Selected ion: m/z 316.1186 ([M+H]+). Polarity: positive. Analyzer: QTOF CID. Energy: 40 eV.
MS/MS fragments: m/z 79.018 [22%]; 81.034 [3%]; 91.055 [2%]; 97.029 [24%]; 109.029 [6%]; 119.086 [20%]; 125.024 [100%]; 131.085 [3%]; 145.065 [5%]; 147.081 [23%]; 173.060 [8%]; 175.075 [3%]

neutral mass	315.1107
formula	C17H17NO5
smiles	C1c2cc(C)c(C)cc2OC1C(=O)NCc1ccc(C(=O)O)o1
